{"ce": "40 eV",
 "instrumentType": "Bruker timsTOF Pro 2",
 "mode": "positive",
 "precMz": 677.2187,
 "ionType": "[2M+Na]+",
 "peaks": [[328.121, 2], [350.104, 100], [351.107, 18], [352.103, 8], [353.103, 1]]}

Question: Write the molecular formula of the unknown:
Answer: C15H21NO5S
